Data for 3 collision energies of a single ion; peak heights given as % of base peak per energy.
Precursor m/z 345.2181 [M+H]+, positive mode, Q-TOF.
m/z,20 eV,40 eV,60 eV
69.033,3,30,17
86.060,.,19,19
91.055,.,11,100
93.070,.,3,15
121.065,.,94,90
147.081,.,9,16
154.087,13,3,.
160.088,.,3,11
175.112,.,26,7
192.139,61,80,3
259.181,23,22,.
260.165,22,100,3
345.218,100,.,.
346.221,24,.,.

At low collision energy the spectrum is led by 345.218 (C20H29N2O3+); at high energy, 91.055 (C7H7+) takes over.
{"fragments": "260.165 C16H22NO2+, 259.181 C16H23N2O+, 192.139 C12H18NO+, 175.112 C12H15O+, 160.088 C11H12O+, 154.087 C8H12NO2+, 147.081 C10H11O+, 121.065 C8H9O+", "formula": "C20H28N2O3", "smiles": "COc1ccccc1CC1CCCN1C(=O)CCCNC(=O)C1CC1"}
